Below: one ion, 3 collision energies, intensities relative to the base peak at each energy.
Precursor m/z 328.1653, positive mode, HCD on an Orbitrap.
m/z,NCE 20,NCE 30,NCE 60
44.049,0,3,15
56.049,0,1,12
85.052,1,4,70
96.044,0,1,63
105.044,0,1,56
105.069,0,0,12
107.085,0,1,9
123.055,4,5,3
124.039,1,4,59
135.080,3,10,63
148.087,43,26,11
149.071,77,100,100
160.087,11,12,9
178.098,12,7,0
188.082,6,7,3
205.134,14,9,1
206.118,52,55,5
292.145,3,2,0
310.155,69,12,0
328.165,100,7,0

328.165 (C18H22N3O3+) is most intense at low collision energy but is overtaken by 149.071 (C8H9N2O+) at high collision energy.
- By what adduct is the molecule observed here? [M+H]+
- Which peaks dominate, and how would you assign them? 310.155 C18H20N3O2+; 206.118 C12H16NO2+; 205.134 C12H17N2O+; 178.098 C9H12N3O+; 160.087 C9H10N3+; 149.071 C8H9N2O+; 148.087 C8H10N3+; 135.080 C9H11O+
- Identify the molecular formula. C18H21N3O3
- Which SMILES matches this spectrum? Cc1ccc(OCC(=O)NCCNC(=O)c2ccccn2)cc1C
